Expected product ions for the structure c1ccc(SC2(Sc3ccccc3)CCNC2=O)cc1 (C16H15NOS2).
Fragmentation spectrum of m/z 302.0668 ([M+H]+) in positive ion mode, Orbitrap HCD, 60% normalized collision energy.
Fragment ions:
strong (>30%): 91.0538 135.0259 [C8H7S+] 147.0259 [C9H7S+]
medium (5-30%): 62.0182 82.0283 [C4H4NO+] 109.0103 [C6H5S+] 116.0617 121.0103 [C7H5S+]
